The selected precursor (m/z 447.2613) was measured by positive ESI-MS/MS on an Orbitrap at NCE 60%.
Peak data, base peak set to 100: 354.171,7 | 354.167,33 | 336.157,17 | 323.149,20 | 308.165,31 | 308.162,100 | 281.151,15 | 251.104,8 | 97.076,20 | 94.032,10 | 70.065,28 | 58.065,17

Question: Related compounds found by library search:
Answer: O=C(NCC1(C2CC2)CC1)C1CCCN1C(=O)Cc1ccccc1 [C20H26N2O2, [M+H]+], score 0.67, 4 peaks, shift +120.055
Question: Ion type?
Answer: [M+H]+
Question: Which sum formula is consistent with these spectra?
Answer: C24H30N8O
Question: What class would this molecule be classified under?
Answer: Piperazines
Question: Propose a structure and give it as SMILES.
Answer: CN1CCN(c2ccc(Nc3ncc4cc5n(c4n3)C3(CCCCC3)CNC5=O)nc2)CC1
Question: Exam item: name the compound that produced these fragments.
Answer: Trilaciclib
